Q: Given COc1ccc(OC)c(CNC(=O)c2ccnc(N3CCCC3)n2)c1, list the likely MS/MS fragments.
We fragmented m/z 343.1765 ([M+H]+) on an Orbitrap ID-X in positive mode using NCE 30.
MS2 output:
dominant, > 30 %: m/z 150.1026 [C8H12N3+]	151.0753 [C9H11O2+]
intermediate, 5–30 %: m/z 97.0646 [C6H9O+]	121.0647 [C8H9O+]	123.0803 [C8H11O+]	139.0753 [C8H11O2+]	228.0585	343.1764 [C18H23N4O3+]
minor, ≤ 5 %: m/z 149.0952	152.0707 [C8H10NO2+]	166.0842 [C7H10N4O+]	204.0659
